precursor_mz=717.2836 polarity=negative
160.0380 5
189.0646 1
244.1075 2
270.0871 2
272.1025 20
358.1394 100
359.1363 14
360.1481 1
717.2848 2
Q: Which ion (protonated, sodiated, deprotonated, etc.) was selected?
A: [2M-H]-
Q: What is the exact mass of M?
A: 359.1457
Q: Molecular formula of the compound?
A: C16H20F3N3O3
Q: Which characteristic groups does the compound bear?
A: carboxylic acid; amide; tertiary amine; pyridine; piperazine; trifluoromethyl
Q: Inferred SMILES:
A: Cc1nc(C(F)(F)F)ccc1C(=O)N1CCN(C(C)CC(=O)O)CC1
Q: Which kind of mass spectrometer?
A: Bruker timsTOF Pro 2
Q: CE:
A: stepped 20/40/60 eV
Q: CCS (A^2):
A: 256.9
